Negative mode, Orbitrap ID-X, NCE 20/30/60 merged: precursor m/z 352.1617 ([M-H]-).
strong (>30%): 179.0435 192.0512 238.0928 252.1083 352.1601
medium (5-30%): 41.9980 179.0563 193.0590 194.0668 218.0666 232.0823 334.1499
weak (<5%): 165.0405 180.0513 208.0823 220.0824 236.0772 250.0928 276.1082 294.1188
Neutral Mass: 353.1699
Candidate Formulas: C14H27NO9 (+1.1 ppm), C15H23N5O5 (-2.7 ppm), C14H29FN3O2PS (-3.5 ppm); 21 CHNOPSFCl formulas within 5 ppm
Formula: C15H23N5O5
Fragments: 252.1083 C10H14N5O3-; 238.0928 C9H12N5O3-; 218.0666 C9H8N5O2-; 194.0668 C7H8N5O2-; 192.0512 C7H6N5O2-
Smiles: C=CCOCC(O)Cn1c(NCC(C)O)nc2c1c(=O)[nH]c(=O)n2C
